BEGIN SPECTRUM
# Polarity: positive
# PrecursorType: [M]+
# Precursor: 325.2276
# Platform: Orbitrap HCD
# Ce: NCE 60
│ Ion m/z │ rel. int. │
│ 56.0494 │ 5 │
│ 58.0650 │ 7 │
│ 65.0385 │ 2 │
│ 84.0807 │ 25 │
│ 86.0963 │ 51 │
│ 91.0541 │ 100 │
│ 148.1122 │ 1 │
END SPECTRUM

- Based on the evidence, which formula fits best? C21H29N2O+
- Structure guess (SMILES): CC[N+](CC)(CC(=O)Nc1c(C)cccc1C)Cc1ccccc1
- Give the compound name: Denatonium
